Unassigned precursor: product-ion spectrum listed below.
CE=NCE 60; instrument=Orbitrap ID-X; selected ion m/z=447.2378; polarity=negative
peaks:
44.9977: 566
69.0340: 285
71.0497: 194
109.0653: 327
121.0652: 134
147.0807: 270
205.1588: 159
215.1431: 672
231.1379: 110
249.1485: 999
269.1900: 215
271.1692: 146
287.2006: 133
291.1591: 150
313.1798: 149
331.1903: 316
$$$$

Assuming [M+HCOO]-, what neutral mass results? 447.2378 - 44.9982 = 402.2396 Da.
Formula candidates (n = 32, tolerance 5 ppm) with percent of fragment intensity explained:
C24H34O5 -2.6 ppm, 100%
C20H30N6O3 +4.1 ppm, 100%
C18H32F2N6S +4.7 ppm, 100%
C15H28F2N10O -4.9 ppm, 100%
Parsimony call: C24H34O5 (-2.6 ppm, RDBE 8) beats C20H30N6O3, which covers the fragments equally but needs more heteroatom kinds.
Working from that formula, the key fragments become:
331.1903 C20H27O4-, loss of C5H8O3
249.1485 C15H21O3-, loss of C10H14O4
215.1431 C15H19O-, loss of C10H16O6
109.0653 C7H9O-, loss of C18H26O6
44.9977 CHO2-, loss of C24H34O5
Thus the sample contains dehydrocholic acid (C24H34O5), drawn as CC(CCC(=O)O)C1CCC2C3C(=O)CC4CC(=O)CCC4(C)C3CC(=O)C12C.
